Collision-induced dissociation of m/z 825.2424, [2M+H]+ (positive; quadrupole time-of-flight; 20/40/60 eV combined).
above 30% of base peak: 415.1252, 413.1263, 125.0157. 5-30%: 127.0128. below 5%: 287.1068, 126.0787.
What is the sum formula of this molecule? C22H21ClN2O4. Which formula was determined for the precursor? C44H43Cl2N4O8+. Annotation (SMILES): O=C(COc1ccc2ccc(=O)oc2c1)N1CCN(Cc2ccc(Cl)cc2)CC1. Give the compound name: 7-(2-{4-[(4-chlorophenyl)methyl]piperazin-1-yl}-2-oxoethoxy)-2H-chromen-2-one.
